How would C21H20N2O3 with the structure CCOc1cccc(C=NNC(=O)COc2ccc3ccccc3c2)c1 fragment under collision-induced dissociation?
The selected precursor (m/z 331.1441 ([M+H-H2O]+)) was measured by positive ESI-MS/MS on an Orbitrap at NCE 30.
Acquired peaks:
122.0595 <1.00> 123.0674 <0.25> 180.0804 <0.66> 208.0751 <0.71> 303.1494 <0.26>
